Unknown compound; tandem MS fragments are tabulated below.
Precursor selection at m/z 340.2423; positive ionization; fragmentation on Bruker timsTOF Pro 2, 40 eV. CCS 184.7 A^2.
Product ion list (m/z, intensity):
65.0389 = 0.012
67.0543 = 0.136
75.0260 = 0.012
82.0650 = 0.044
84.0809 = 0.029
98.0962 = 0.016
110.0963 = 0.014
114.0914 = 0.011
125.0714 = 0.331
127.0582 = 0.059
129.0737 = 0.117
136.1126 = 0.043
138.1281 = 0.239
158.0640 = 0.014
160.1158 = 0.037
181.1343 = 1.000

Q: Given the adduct [M+H]+, what is the neutral mass? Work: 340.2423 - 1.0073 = 339.2350 Da.
Of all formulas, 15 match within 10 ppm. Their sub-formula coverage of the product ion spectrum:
C18H33N3OS +1.7 ppm, 100%
C11H30FN9S +6.3 ppm, 33%
C18H30FN3O2 +8.3 ppm, 89%
C15H29N7O2 -9.6 ppm, 89%
Peak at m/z 129.0737: consistent with C7H13S+ from C18H33N3OS, impossible for C15H29N7O2.
Looks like C18H33N3OS is the answer: fragments fit, +1.7 ppm, RDBE 4.
Explained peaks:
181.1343 C10H17N2O+, loss of C8H17NS
138.1281 C9H16N+, loss of C9H18N2OS
129.0737 C7H13S+, loss of C11H21N3O
125.0714 C6H9N2O+, loss of C12H25NS
67.0543 C5H7+, loss of C13H27N3OS
Each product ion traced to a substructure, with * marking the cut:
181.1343 *C(=O)NC1CCN(CC(=C)C)CC1
138.1281 *C1CCN(CC(=C)C)CC1
129.0737 *C1CCC(SCC)C1
125.0714 *C(=O)NC1CCN(*)CC1
Answer: C18H33N3OS, C=C(C)CN1CCC(NC(=O)N(C)C2CCC(SCC)C2)CC1
